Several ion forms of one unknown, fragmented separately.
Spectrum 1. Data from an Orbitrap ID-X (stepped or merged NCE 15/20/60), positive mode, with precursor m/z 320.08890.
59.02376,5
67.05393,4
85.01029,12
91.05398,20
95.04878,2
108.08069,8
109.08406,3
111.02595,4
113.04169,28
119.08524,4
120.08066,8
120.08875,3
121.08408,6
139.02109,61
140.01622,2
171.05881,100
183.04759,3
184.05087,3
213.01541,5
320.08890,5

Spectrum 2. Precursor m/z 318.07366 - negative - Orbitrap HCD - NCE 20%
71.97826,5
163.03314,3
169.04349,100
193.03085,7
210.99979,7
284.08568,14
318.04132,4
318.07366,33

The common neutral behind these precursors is 319.0816 from 320.08890 as [M+H]+, 319.0809 from 318.07366 as [M-H]-.
FORMULA: C15H17N3OS2
FRAGMENTS: from the [M+H]+ precursor, 171.05881 C7H11N2OS+; 139.02109 C7H7OS+; 113.04169 C6H9S+; 91.05398 C7H7+; 85.01029 C4H5S+
SMILES: c1c(C(=O)NNC(=S)NCc2ccccc2)csc1CC
